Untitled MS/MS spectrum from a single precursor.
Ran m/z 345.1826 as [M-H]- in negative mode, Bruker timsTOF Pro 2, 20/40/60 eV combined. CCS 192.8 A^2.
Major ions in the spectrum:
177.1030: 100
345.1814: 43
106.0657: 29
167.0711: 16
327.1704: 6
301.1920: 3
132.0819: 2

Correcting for [M-H]-, the parent compound comes out at 345.1826 + 1.0073 = 346.1899 Da.
Tolerance 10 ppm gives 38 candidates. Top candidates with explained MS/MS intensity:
C12H26N8O2S -0.2 ppm, 100%
C16H27FN2O5 -1.5 ppm, 100%
C19H26N2O4 +1.8 ppm, 100%
C14H27ClN6O2 +4.3 ppm, 100%
C15H22N8O2 +9.5 ppm, 100%
Same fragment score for C19H26N2O4 and C15H22N8O2; reported formula C19H26N2O4 (error +1.8 ppm, RDBE 8).
Interpreting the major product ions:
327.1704 C19H23N2O3-, loss of water (H2O)
177.1030 C10H13N2O-, loss of C9H12O3
167.0711 C9H11O3-, loss of C10H14N2O
106.0657 C7H8N-, loss of C12H17NO4
Substructures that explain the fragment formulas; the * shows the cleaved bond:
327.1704 *C(=O)C1(CC(=O)Nc2ccc(C(=O)NCC)cc2C)CCCCC1
177.1030 *Nc1ccc(C(=O)NCC)cc1C
167.0711 *C(=O)CC1(C(=O)O)CCCCC1
106.0657 *Nc1ccc(*)cc1C
With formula C19H26N2O4, the structure that explains the spectrum is CCNC(=O)c1ccc(NC(=O)CC2(C(=O)O)CCCCC2)c(C)c1.
